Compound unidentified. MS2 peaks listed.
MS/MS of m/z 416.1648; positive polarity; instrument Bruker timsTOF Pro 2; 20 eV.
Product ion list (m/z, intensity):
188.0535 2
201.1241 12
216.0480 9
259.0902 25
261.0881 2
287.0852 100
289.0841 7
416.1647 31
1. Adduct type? [M+H]+
2. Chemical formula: C21H25N3O4S
3. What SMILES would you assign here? N(C)(CC(=O)N1CCC(C(=O)O)CC1)C(=O)Cc1csc(-c2ccc(C)cc2)n1
